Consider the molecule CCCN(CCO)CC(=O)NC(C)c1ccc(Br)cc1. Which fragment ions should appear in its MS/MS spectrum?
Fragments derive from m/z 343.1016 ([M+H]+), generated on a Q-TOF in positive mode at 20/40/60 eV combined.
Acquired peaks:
peak_mz       Relative [%]
74.0599       8.2
78.0463       3.9
88.0756       10.9
103.0544      4.8
104.0621      28.4
116.1072      100.0
161.1292      6.7
182.9808      11.1
343.1019      19.7
